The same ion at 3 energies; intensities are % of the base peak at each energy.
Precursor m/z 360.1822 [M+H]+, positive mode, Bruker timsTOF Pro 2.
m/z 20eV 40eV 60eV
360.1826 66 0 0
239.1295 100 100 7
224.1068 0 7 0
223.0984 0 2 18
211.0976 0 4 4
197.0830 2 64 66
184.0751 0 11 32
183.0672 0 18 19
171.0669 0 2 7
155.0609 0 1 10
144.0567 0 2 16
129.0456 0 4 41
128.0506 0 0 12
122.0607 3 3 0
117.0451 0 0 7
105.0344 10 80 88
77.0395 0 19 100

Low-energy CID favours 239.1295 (C14H15N4+), whereas high-energy CID favours 77.0395 (C6H5+).
Q: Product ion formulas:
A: 239.1295 C14H15N4+; 223.0984 C13H11N4+; 197.0830 C11H9N4+; 183.0672 C10H7N4+; 128.0506 C9H6N+; 105.0344 C7H5O+; 77.0395 C6H5+
Q: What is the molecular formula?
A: C21H21N5O
Q: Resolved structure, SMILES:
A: CC(C)CC(NC(=O)c1ccccc1)c1nc2c3ccccc3ncn2n1
Q: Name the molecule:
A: N-(3-methyl-1-{[1,2,4]triazolo[1,5-c]quinazolin-2-yl}butyl)benzamide
